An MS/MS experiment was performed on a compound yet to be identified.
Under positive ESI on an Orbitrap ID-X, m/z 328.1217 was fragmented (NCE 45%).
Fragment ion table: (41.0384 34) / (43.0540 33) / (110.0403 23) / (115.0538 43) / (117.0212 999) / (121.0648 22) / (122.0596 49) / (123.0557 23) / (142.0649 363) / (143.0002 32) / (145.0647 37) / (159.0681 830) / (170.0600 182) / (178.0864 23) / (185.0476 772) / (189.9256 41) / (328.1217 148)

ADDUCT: [M+H]+
NEUTRAL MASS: 327.1138
PRECURSOR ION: C18H19ClN3O+
FRAGMENTS: 185.0476 C8H10ClN2O+, 170.0600 C11H8NO+, 159.0681 C7H12ClN2+, 143.0002 C5H4ClN2O+, 142.0649 C10H8N+, 117.0212 C4H6ClN2+, 43.0540 C3H7+, 41.0384 C3H5+
FORMULA: C18H18ClN3O
RDBE: 11
GROUPS: amide; benzene ring; pyrazole; aryl chloride
SMILES: C(C)Cc1nn(C)c(C(=O)Nc2cccc3ccccc23)c1Cl
